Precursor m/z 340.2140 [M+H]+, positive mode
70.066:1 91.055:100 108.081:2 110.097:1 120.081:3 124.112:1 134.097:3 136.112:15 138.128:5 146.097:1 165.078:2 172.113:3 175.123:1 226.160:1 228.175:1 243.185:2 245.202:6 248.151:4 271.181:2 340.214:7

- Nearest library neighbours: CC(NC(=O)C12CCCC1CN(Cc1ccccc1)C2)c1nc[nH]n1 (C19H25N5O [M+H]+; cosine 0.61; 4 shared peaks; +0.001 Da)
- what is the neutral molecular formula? C19H25N5O
- Determine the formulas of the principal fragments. 248.151 C12H18N5O+; 245.202 C16H25N2+; 138.128 C9H16N+; 136.112 C9H14N+; 91.055 C7H7+
- Any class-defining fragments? 91.055 = benzyl/tropylium
- Identify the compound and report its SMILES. n1nc(C(=O)N2CCCC2C2CCN(Cc3ccccc3)CC2)c[nH]1
- Instrument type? Bruker timsTOF Pro 2
- Energy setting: 40 eV
- Collision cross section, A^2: 181.2
